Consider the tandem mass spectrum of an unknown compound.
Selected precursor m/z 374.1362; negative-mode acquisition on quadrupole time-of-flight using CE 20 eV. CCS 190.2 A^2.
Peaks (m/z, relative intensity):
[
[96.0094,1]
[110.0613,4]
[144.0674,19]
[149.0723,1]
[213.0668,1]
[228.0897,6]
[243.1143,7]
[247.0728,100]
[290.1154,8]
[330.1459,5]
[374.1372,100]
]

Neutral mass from [M-H]-: 374.1362 + 1.0073 = 375.1435 Da.
Against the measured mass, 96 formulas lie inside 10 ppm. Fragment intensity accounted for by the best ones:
C18H21N3O6 +1.2 ppm, 100%
C19H17N7O2 -2.4 ppm, 100%
C16H26NO7P -3.2 ppm, 100%
C17H26ClNO6 -3.7 ppm, 100%
C18H21N3O6 or C19H17N7O2? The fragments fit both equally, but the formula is C18H21N3O6 (+1.2 ppm, RDBE 10).
Fragment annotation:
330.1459 C17H20N3O4-, loss of carbon dioxide (CO2)
290.1154 C14H16N3O4-, loss of C4H4O2
144.0674 C6H10NO3-, loss of C12H10N2O3
110.0613 C6H8NO-, loss of C12H12N2O5
Pretty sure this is 2-(4-{3-[3-(4-methoxyphenyl)-1,2,4-oxadiazol-5-yl]propanoyl}morpholin-2-yl)acetic acid, C18H21N3O6, SMILES c1cc(-c2noc(CCC(=O)N3CCOC(CC(=O)O)C3)n2)ccc1OC.
